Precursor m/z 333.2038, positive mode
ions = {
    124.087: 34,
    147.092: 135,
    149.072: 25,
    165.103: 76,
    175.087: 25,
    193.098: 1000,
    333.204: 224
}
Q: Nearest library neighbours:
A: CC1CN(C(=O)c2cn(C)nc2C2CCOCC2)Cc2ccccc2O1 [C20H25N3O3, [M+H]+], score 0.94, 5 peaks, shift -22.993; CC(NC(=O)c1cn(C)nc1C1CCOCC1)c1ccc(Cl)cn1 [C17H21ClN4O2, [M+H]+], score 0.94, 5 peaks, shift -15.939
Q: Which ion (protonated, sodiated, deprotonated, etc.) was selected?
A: [M+H]+
Q: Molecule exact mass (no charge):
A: 332.1961
Q: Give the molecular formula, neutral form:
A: C16H24N6O2
Q: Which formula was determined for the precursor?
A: C16H25N6O2+
Q: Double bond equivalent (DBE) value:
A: 8
Q: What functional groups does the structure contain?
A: amide, pyrazole
Q: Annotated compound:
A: N-[1-(5-ethyl-1H-1,2,4-triazol-3-yl)ethyl]-1-methyl-3-(oxan-4-yl)-1H-pyrazole-4-carboxamide
Q: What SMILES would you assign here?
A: CCc1nc(C(C)NC(=O)c2cn(C)nc2C2CCOCC2)n[nH]1
Q: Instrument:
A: Bruker timsTOF Pro 2
Q: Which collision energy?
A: 20 eV
Q: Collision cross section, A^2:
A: 184.0
